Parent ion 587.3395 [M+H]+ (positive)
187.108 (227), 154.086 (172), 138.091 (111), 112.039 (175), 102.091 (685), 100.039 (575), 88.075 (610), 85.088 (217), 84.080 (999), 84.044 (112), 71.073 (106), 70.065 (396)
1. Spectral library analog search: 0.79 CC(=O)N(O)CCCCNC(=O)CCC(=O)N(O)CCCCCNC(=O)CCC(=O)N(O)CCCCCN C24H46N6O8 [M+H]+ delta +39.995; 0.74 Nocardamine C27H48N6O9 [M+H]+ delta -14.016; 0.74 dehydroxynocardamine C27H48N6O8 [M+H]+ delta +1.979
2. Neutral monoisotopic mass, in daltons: 586.3326
3. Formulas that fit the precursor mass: C26H46N6O9 (-0.7 ppm), C36H52Cl2O2 (-3.8 ppm), C19H46ClF3N10O5 (+4.9 ppm); 144 CHNOPSFCl formulas within 5 ppm
4. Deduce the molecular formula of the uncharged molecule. C26H46N6O9
5. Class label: Phenylpropanoids and polyketides / Macrolactams
6. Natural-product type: Amino acids and Peptides; Oligopeptides
7. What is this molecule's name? desmethylenylnocardamine
8. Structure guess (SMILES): O=C1CCC(=O)N(O)CCCCCNC(=O)CCC(=O)N(O)CCCCNC(=O)CCC(=O)N(O)CCCCCN1
9. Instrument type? Orbitrap ID-X
10. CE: NCE 60
